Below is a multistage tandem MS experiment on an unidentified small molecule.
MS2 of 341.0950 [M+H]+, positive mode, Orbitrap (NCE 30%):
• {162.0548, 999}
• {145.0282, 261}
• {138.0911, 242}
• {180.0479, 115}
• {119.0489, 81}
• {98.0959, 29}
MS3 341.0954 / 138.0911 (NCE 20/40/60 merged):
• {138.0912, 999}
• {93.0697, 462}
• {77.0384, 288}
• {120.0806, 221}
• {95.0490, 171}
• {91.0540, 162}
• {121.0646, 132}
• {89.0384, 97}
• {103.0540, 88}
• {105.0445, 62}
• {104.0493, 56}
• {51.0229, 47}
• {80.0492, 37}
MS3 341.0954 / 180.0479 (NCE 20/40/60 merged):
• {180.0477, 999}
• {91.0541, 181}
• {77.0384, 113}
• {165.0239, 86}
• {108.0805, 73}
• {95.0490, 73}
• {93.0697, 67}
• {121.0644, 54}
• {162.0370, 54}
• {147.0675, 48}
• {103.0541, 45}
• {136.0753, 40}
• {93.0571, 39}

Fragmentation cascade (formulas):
C18H17N2O3S+, minus C10H5NO2S gives C8H12NO+
C18H17N2O3S+, minus C9H7NO2 gives C9H10NOS+
1. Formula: C18H16N2O3S
2. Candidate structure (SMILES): Cc1cc(O)c(NC(=S)NC(=O)c2cc3ccccc3o2)cc1C
3. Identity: N-[(2-hydroxy-4,5-dimethylphenyl)carbamothioyl]-1-benzofuran-2-carboxamide
